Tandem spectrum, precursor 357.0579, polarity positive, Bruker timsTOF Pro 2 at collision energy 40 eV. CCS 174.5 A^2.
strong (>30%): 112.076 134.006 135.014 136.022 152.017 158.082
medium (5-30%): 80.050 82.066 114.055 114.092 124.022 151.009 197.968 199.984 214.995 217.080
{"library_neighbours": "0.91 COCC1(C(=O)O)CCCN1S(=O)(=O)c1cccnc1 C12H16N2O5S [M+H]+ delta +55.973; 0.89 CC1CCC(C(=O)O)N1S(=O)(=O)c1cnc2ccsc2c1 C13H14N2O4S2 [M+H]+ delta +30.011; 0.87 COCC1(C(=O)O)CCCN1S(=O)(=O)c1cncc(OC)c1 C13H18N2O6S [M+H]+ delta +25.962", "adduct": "[M+H]+", "candidate_formulas": "C14H16N2O5S2 (+1.6 ppm), C7H17Cl2F2N6O2P (+3.0 ppm), C11H9FN6O7 (-3.0 ppm), C18H14ClN2O2P (+7.0 ppm), C14H13FN2O6S (+7.8 ppm); 153 CHNOPSFCl formulas within 10 ppm", "formula": "C14H16N2O5S2", "precursor_ion": "C14H17N2O5S2+", "groups": "carboxylic acid; methoxy; sulfonamide; pyridine; pyrrolidine; thiophene", "smiles": "COCC1(C(=O)O)CCCN1S(=O)(=O)c1cnc2ccsc2c1"}
